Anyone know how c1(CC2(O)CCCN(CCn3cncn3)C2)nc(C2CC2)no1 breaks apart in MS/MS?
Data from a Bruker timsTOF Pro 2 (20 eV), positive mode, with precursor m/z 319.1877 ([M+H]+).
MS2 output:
30-100%: [250.156 [C13H20N3O2+]; 319.188 [C15H23N6O2+]]
5-30%: [301.178 [C15H21N6O+]; 232.145 [C13H18N3O+]]
0-5%: [126.092 [C7H12NO+]; 191.130 [C10H15N4+]; 195.125 [C9H15N4O+]]
